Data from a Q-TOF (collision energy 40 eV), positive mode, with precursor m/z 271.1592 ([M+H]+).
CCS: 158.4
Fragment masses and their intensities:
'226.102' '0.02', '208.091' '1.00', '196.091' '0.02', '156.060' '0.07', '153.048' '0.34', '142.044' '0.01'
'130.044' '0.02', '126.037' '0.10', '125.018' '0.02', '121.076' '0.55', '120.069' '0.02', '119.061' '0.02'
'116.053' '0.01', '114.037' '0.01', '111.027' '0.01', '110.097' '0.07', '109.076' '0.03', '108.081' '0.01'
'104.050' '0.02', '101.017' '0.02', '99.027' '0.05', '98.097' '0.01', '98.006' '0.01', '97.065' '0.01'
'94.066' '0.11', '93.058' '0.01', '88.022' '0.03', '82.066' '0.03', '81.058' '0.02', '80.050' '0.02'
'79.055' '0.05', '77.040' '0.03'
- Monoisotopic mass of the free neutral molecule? 270.1514
- Ion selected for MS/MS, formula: C12H23N4OS+
- Major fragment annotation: 208.091 C10H14N3S+, 156.060 C6H10N3S+, 153.048 C7H9N2S+, 121.076 C7H9N2+, 94.066 C6H8N+
- Note: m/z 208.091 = C10H14N3S+
- The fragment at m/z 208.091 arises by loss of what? C2H9NO
- What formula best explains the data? C12H22N4OS
- Sum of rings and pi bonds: 4
- Groups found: alcohol; tertiary amine; aniline nitrogen; piperidine
- Enter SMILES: CCc1nsc(N2CCCC(O)(CN(C)C)C2)n1
